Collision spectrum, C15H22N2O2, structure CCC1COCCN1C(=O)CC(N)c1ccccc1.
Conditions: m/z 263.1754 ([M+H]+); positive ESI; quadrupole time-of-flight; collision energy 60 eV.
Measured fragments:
>30%: [70.029 [C3H4NO+]	77.039 [C6H5+]	79.055 [C6H7+]	88.040 [C3H6NO2+]	103.054 [C8H7+]	106.066 [C7H8N+]]
5-30%: [72.044 [C3H6NO+]	114.091 [C6H12NO+]]
